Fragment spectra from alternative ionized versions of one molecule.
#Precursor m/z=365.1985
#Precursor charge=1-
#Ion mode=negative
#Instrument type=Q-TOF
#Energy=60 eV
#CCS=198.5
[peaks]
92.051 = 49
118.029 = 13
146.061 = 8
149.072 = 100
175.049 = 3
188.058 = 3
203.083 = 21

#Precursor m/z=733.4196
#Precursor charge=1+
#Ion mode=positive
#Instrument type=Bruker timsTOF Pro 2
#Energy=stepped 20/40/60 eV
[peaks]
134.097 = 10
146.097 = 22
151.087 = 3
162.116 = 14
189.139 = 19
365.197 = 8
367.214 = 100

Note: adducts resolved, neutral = 366.2058 from 365.1985 as [M-H]-; 366.2062 from 733.4196 as [2M+H]+.
Which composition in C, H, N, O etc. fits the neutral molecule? C21H26N4O2. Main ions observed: from the [M-H]- precursor, 203.083 C11H11N2O2-, 149.072 C8H9N2O-, 146.061 C9H8NO-, 118.029 C7H4NO-, 92.051 C6H6N-. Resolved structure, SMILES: CNC(=O)c1cccc(NC(=O)C(C)N2CCN(C)c3ccccc3C2)c1. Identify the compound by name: N-methyl-3-[2-(1-methyl-2,3,4,5-tetrahydro-1H-1,4-benzodiazepin-4-yl)propanamido]benzamide.
